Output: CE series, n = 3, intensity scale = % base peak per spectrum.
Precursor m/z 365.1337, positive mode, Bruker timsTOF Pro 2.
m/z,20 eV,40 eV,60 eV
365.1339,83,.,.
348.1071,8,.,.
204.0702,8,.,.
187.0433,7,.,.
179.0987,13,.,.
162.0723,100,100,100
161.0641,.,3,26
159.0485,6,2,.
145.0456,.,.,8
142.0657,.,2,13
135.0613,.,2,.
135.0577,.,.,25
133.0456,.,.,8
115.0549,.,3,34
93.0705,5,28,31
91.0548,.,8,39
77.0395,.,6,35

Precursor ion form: [M+H]+. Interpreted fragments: 179.0987 C10H12FN2+; 162.0723 C10H9FN+; 161.0641 C7H13O2S+; 142.0657 C10H8N+. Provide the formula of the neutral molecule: C18H21FN2O3S. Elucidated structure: O=C(NCCc1c[nH]c2cc(F)ccc12)C1CC12CCS(=O)(=O)CC2.
